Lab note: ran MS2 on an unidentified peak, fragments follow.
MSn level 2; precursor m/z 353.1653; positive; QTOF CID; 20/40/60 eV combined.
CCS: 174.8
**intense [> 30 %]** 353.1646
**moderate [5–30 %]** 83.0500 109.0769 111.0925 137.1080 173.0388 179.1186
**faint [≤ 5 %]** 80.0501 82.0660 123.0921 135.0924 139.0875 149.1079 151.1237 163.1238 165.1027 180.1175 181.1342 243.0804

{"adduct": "[M+H]+", "formula": "C16H24N4O3S", "smiles": "Cc1nn(C)c(C)c1C1OCCC1CNS(=O)(=O)CC1(C#N)CC1"}
